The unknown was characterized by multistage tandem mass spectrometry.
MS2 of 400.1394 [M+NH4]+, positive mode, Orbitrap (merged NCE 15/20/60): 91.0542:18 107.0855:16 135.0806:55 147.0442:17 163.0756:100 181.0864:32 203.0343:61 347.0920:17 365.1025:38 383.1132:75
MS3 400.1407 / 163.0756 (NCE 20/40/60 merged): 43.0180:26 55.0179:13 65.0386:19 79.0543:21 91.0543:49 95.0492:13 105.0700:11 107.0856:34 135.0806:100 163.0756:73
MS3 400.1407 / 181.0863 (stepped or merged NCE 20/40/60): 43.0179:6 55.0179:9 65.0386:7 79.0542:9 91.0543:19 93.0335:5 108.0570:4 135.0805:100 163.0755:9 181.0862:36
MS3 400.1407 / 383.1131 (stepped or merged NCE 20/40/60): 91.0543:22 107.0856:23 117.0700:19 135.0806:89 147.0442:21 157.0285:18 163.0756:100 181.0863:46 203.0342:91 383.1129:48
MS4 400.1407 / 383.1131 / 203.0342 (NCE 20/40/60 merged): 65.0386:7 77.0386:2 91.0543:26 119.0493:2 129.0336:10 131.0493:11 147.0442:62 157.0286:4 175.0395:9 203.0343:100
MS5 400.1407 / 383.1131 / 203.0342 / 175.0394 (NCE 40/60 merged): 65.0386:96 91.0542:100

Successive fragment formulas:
C21H22NO7+, minus C11H11NO5 gives C10H11O2+
C21H22NO7+, minus C11H9NO4 gives C10H13O3+
C21H22NO7+, minus H3N gives C21H19O7+, minus C10H12O3 gives C11H7O4+, minus CO gives C10H7O3+
formula	C21H18O7
smiles	CC1=CC(CC2(C)OC2COc2c3occc3cc3ccc(=O)oc23)OC1=O
name	2',3'-Epoxyindicolactone
